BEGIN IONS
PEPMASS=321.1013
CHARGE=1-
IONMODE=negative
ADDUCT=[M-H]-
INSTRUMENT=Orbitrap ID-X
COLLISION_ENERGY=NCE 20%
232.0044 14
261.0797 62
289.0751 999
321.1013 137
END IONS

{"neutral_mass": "322.1084", "formula": "C16H19ClN2O3", "fragments": "289.0751 C15H14ClN2O2-; 261.0797 C14H14ClN2O-", "neutral_losses": "CH4O (methanol) to 289.0751", "smiles": "COC(=O)c1c(NCCC(C)C)c2cccc(Cl)c2[nH]c1=O", "name": "METHYL 8-CHLORO-4-[(3-METHYLBUTYL)AMINO]-2-OXO-1,2-DIHYDROQUINOLINE-3-CARBOXYLATE"}
